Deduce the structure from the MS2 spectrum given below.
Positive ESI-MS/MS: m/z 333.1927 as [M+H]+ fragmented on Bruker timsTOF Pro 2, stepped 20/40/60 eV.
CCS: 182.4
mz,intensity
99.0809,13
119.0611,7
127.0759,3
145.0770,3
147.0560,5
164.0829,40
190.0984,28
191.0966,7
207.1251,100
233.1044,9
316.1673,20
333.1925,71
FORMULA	C17H24N4O3
SMILES	CC1OCCCC1C(=O)N1CCN(c2ccc(C(N)=O)cn2)CC1
